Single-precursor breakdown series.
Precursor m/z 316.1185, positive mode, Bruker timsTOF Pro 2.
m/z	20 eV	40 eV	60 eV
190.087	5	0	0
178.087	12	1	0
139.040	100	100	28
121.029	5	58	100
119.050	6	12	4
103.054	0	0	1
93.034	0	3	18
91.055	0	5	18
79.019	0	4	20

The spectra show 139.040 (C7H7O3+) as the strongest signal at low energy, with 121.029 (C7H5O2+) taking its place at high energy.
What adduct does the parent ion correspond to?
[M+H]+
Empirical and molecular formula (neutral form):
C17H17NO5
Best-matching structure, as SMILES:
Cc1oc(CN(C)C(=O)C2Cc3ccccc3O2)cc1C(=O)O
